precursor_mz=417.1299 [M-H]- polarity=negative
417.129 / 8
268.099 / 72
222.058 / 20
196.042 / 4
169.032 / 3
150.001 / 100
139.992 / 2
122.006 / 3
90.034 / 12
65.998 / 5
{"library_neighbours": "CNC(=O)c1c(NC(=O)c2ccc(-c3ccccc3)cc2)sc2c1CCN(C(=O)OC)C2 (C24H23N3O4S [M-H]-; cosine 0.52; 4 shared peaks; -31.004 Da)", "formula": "C21H26N2O3S2", "precursor_ion": "C21H25N2O3S2-", "fragments": "222.058 C11H12NO2S-; 196.042 C9H10NO2S-; 150.001 C7H4NOS-", "smiles": "CCOC(=O)c1c(NC(=S)NCc2ccccc2)sc2c1CC(C)(CC)OC2", "name": "ethyl 2-(benzylcarbamothioylamino)-5-ethyl-5-methyl-4,7-dihydrothieno[2,3-c]pyran-3-carboxylate", "instrument": "Orbitrap ID-X", "collision_energy": "NCE 15/20/30/60 merged"}
